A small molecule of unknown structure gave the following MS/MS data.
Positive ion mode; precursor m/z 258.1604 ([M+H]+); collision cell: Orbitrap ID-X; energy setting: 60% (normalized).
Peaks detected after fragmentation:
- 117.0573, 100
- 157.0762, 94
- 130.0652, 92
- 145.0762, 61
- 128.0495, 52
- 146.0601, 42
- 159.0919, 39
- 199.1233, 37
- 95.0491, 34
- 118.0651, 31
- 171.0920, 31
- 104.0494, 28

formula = C15H19N3O
smiles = CC(=O)NCc1cn(-c2ccccc2)nc1C(C)C
